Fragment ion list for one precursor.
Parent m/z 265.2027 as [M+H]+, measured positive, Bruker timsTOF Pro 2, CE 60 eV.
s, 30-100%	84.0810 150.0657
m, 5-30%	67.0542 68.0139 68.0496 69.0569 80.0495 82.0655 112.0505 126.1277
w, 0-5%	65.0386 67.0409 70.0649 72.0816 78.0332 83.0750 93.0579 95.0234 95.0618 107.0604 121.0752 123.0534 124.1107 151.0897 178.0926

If [M+H]+ is correct, the neutral compound is 265.2027 - 1.0073 = 264.1954 Da.
Exam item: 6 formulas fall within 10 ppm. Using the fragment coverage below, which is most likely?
C14H24N4O +1.6 ppm, 96%
C11H25FN4O2 -2.8 ppm, 53%
C12H29N2O2P -4.7 ppm, 63%
C13H29ClN2O -5.4 ppm, 2%
C7H21FN10 +7.4 ppm, 69%
The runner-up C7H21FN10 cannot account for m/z 126.1277, which C14H24N4O explains as C8H16N+.
Highest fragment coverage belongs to C14H24N4O, which deviates by +1.6 ppm and has RDBE 5.
Formulas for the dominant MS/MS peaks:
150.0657 C7H8N3O+, loss of C7H17N
126.1277 C8H16N+, loss of C6H9N3O
84.0810 C5H10N+, loss of C9H15N3O; tetrahydropyridinium (piperidine type)
82.0655 C5H8N+, loss of C9H17N3O
67.0542 C5H7+, loss of C9H18N4O
Portions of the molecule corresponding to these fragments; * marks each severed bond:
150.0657 *C(*)Nc1cc(OCC)ncn1
126.1277 *C1CCN(C(C)C)CC1
82.0655 *C1CCN(*)CC1
Formula C14H24N4O - structure CCOc1cc(NC2CCN(C(C)C)CC2)ncn1.
